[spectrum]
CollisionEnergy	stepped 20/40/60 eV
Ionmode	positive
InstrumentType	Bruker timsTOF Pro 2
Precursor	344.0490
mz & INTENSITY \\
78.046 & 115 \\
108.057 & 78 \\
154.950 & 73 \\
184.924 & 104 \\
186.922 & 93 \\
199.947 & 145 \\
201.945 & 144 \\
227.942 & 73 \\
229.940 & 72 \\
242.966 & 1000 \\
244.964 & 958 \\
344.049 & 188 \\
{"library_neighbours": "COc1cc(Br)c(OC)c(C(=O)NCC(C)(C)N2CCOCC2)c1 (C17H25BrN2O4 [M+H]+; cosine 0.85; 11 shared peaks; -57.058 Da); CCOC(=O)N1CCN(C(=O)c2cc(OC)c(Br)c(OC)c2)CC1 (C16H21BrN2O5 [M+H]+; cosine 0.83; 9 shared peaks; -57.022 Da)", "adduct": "[M+H]+", "neutral_mass": "343.0419", "formula": "C14H18BrNO4", "rdbe": "6", "smiles": "COc1cc(Br)c(OC)c(C(=O)NCC2CCCO2)c1", "name": "3-bromo-2,5-dimethoxy-N-[(oxolan-2-yl)methyl]benzamide"}
